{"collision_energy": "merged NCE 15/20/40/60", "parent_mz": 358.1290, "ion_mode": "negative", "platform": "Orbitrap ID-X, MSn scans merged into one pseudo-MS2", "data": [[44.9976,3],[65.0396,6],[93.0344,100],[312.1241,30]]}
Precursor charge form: [M+HCOO]-
Q: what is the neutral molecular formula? C18H19NO4
Assign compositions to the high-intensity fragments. 312.1241 C18H18NO4-; 93.0344 C6H5O-; 65.0396 C5H5-
Losses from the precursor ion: CH2O2 (formic acid from the adduct) to 312.1241
Chemical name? ethyl 3-(3-phenoxypropanoylamino)benzoate
Which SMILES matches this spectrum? C(C)OC(=O)c1cccc(NC(=O)CCOc2ccccc2)c1
